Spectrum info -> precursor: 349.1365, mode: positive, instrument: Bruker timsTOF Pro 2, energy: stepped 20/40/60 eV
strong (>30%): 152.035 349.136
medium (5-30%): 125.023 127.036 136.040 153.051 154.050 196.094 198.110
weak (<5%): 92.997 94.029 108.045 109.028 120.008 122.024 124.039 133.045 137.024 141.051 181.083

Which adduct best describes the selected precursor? [M+H]+
Give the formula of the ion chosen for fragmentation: C18H19F2N2O3+
Formula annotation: C18H18F2N2O3
RDBE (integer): 10
Propose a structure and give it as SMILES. COc1cc(=O)[nH]cc1C(=O)N1CCC(c2c(F)cccc2F)CC1
Proposed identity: 5-[4-(2,6-difluorophenyl)piperidine-1-carbonyl]-4-methoxy-1,2-dihydropyridin-2-one
